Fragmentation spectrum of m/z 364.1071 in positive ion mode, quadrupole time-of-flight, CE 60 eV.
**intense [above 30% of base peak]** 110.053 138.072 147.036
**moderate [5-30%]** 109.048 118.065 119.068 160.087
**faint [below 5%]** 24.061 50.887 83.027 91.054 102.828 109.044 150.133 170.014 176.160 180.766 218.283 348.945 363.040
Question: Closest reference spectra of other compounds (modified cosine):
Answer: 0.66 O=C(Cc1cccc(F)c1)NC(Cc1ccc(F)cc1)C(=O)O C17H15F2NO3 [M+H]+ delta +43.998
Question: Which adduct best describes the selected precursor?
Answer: [M+Na]+
Question: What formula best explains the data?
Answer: C18H16FN3O3
Question: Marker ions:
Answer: 109.044 = fluorobenzyl
Question: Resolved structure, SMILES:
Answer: Cc1cc(NCc2noc(C3COc4ccccc4O3)n2)ccc1F
Question: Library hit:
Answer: N-{[5-(2,3-dihydro-1,4-benzodioxin-2-yl)-1,2,4-oxadiazol-3-yl]methyl}-4-fluoro-3-methylaniline
